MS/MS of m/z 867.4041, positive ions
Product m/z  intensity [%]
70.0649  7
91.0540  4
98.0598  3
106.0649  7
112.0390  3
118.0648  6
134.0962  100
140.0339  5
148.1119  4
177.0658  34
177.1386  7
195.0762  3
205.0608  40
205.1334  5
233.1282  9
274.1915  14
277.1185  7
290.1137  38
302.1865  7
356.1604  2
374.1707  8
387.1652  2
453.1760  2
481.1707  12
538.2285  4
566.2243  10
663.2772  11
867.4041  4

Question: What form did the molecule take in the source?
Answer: [M+H]+
Question: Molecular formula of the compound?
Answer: C45H54N8O10
Question: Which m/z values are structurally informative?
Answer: 91.0540 = benzyl/tropylium, 70.0649 = pyrrolinium (proline/pyrrolidine immonium)
Question: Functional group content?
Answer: lactone, amide, lactam, ketone, aniline nitrogen, benzene ring, pyridine
Question: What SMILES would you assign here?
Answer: CCC1NC(=O)C(NC(=O)c2ncccc2O)C(C)OC(=O)C(c2ccccc2)NC(=O)C2CC(=O)CCN2C(=O)C(Cc2ccc(N(C)C)cc2)N(C)C(=O)C2CCCN2C1=O
Question: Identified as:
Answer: Pristinamycin IA
Question: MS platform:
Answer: Orbitrap ID-X
Question: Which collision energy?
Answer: stepped or merged NCE 20/30/60
